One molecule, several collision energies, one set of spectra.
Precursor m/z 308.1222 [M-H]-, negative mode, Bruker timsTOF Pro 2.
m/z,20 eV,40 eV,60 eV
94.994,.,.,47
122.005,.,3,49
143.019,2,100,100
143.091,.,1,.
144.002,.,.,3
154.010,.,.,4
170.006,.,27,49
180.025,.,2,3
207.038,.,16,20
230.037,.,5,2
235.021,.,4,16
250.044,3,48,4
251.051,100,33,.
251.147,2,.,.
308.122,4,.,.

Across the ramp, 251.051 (C11H7F2N3O2-) is the base peak at the low end and 143.019 (C6H3F2NO-) at the high end.
Formula	C15H17F2N3O2
Smiles	Cn1cc(C(=O)Nc2cc(F)c(OC(C)(C)C)c(F)c2)cn1
